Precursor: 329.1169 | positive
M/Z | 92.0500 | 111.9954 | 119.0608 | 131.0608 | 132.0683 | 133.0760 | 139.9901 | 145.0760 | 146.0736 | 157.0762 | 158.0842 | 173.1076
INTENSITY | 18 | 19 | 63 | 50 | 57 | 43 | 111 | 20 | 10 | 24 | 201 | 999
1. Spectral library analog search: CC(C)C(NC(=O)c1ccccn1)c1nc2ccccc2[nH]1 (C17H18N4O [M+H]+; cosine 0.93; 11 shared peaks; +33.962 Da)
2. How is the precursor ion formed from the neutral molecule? [M+H]+
3. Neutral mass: 328.1091
4. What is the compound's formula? C17H17ClN4O
5. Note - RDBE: 11
6. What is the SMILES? CC(C)C(NC(=O)c1ccncc1Cl)c1nc2ccccc2[nH]1
7. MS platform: Bruker timsTOF Pro 2
8. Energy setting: 40 eV
9. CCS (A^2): 179.1
